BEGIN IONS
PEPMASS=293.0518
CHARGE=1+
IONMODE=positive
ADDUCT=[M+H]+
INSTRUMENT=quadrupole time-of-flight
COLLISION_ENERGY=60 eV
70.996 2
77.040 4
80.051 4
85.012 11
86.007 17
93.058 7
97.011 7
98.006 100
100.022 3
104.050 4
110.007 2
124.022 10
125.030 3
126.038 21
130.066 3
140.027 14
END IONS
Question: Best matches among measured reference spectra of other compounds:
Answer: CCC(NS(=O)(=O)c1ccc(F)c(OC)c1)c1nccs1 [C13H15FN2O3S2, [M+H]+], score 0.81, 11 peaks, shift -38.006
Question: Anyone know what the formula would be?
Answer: C14H13ClN2OS
Question: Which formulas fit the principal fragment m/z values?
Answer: 126.038 C6H8NS+, 98.006 C4H4NS+, 86.007 C3H4NS+
Question: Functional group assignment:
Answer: amide; benzene ring; thiazole; aryl chloride
Question: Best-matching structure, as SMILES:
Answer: Cc1cccc(Cl)c1NC(=O)c1cnc(C2CC2)s1
